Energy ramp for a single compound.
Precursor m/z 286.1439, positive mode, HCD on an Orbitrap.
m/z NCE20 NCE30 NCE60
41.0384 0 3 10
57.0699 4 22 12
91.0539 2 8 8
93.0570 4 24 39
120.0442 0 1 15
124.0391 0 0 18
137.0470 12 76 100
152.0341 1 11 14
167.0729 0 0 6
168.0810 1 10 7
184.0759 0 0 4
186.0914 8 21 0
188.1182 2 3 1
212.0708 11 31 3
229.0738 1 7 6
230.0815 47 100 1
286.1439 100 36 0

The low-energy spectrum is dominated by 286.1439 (C17H20NO3+), the high-energy spectrum by 137.0470 (C7H7NO2+).
Q: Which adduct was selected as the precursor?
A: [M+H]+
Q: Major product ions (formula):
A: 230.0815 C13H12NO3+; 212.0708 C13H10NO2+; 186.0914 C12H12NO+; 168.0810 C12H10N+; 152.0341 C7H6NO3+; 137.0470 C7H7NO2+; 124.0391 C6H6NO2+; 120.0442 C7H6NO+
Q: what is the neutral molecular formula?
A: C17H19NO3
Q: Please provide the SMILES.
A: CCCCNc1cc(C(=O)O)ccc1Oc1ccccc1
